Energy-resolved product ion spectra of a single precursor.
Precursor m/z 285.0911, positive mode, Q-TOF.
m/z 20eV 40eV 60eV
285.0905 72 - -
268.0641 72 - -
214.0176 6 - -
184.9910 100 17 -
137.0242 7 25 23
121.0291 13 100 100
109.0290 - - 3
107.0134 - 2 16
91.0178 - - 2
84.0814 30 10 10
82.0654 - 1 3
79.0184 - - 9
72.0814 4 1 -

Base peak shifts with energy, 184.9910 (C7H5O4S+) first, then 121.0291 (C7H5O2+) at the top of the ramp.
1. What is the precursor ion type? [M+H]+
2. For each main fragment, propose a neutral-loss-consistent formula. 268.0641 C12H14NO4S+, 184.9910 C7H5O4S+, 121.0291 C7H5O2+, 107.0134 C6H3O2+, 84.0814 C5H10N+
3. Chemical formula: C12H16N2O4S
4. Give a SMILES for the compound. CC1C(N)CCN1S(=O)(=O)c1ccc2c(c1)OCO2
